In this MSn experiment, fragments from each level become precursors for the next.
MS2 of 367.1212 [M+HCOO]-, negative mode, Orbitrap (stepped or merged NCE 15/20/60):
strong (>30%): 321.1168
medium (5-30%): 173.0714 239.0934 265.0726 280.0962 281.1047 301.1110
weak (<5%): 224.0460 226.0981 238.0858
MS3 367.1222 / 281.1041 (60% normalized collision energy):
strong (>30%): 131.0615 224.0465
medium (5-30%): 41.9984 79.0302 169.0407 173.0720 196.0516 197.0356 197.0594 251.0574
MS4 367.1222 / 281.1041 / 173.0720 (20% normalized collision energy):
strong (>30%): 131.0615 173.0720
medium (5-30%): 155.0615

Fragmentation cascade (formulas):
C16H17F2N4O4-, minus CH4F2O2 gives C15H13N4O2-, minus C5H4N2O gives C10H9N2O-
{"formula": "C15H16F2N4O2", "smiles": "CC(=O)Nc1cc(C(=O)Nc2cnn(C)c2C(F)F)ccc1C"}
